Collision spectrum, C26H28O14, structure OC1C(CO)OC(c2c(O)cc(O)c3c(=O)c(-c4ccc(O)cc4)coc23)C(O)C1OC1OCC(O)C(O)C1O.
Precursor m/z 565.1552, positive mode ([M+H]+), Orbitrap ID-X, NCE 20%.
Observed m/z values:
# mass/charge,I(rel) [%]
433.1132,100
313.0710,41
565.1553,23
415.1031,20
295.0605,5
337.0710,4
397.0924,3
73.0281,2
